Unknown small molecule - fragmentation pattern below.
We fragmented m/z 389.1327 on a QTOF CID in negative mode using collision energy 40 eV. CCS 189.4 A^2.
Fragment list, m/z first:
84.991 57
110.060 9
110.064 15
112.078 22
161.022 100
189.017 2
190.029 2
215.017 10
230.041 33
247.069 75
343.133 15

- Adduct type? [M+HCOO]-
- How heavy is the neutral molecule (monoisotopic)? 344.1348
- Give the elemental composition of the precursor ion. C17H20F3N2O5-
- What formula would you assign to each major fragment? 247.069 C10H10F3N2O2-; 161.022 C7H4F3O-; 112.078 C6H10NO-; 110.060 C6H8NO-; 84.991 CF3O-
- Deduce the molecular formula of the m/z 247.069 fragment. C10H10F3N2O2-
- Neutral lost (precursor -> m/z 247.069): C7H10O3
- What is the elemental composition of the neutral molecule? C16H19F3N2O3
- Hydrogen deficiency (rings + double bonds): 7
- Detected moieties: alcohol; urea; benzene ring; trifluoromethyl
- What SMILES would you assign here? O=C(NC1C=CC(CO)C1)NC(C)c1ccc(OC(F)(F)F)cc1
